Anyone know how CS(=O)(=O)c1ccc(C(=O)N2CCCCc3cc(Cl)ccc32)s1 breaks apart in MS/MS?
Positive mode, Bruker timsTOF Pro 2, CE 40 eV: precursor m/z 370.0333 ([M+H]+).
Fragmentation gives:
ms2 = [(188.9679, 100), (166.0058, 98), (97.9827, 15), (180.0215, 14), (126.9852, 13), (370.0336, 8), (180.0577, 7), (110.9903, 4), (214.0322, 4), (152.0269, 4), (125.9775, 4), (162.0110, 3)]
